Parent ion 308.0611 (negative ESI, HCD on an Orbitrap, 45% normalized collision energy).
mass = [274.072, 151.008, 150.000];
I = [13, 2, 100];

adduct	[M-H]-
neutral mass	309.0684
formula	C15H11N5OS
smiles	Oc1cc(CSc2ncnc3nc[nH]c23)c2ccccc2n1
